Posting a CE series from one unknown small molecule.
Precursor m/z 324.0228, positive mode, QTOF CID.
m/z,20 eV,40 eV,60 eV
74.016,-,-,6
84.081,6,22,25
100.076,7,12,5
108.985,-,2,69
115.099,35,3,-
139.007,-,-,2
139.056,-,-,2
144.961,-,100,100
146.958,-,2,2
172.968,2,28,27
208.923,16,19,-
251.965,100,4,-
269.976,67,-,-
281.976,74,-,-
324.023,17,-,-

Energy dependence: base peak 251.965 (C8H8Cl2NO2S+) at low CE -> 144.961 (C6H3Cl2+) at high CE.
{"adduct": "[M+H]+", "fragments": "281.976 C9H10Cl2NO3S+, 269.976 C8H10Cl2NO3S+, 251.965 C8H8Cl2NO2S+, 208.923 C6H3Cl2O2S+, 144.961 C6H3Cl2+, 115.099 C6H13NO+, 108.985 C6H2Cl+, 100.076 C5H10NO+", "formula": "C12H15Cl2NO3S", "smiles": "CCC1CN(S(=O)(=O)c2cc(Cl)cc(Cl)c2)CCO1", "name": "4-(3,5-dichlorobenzenesulfonyl)-2-ethylmorpholine"}
